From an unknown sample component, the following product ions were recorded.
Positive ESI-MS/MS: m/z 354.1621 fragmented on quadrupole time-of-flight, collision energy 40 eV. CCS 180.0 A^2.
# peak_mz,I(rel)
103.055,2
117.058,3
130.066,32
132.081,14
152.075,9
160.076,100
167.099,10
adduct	[M+H]+
neutral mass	353.1540
fragments	167.099 C9H12FN2+; 152.075 C8H9FN2+
formula	C20H20FN3O2
smiles	c12ccc(F)cc1N(C(=O)Cc1c[nH]c3cccc(OC)c13)CCN2C
